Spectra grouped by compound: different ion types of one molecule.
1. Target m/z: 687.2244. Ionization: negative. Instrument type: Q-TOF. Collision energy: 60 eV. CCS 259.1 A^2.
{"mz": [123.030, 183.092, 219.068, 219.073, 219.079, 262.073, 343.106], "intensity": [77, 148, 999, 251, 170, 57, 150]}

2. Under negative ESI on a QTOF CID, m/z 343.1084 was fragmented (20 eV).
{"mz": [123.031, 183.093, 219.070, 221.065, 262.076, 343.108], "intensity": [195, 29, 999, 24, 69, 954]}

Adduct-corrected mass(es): 344.1158 from 687.2244 as [2M-H]-, 344.1157 from 343.1084 as [M-H]-.
formula	C16H17ClN6O
fragments	from the [2M-H]- precursor, 183.092 C12H11N2-, 123.030 C4H3N4O-
smiles	CC(C)c1c(C(=O)NCc2nnc[nH]2)cnn1-c1ccccc1Cl
name	1-(2-chlorophenyl)-5-(propan-2-yl)-N-[(4H-1,2,4-triazol-3-yl)methyl]-1H-pyrazole-4-carboxamide
